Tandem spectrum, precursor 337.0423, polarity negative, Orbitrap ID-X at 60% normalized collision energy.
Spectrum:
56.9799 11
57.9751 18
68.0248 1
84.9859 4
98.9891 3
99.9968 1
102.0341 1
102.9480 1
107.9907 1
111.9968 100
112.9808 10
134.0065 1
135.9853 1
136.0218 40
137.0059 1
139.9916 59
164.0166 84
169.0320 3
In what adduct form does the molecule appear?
[M-H]-
Molecular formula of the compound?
C13H14N4O3S2
Identified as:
methyl 2-{[(1H-1,2,4-triazol-3-ylsulfanyl)acetyl]amino}-5,6-dihydro-4H-cyclopenta[b]thiophene-3-carboxylate
Connectivity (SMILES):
COC(=O)c1c(NC(=O)CSc2ncn[nH]2)sc2c1CCC2
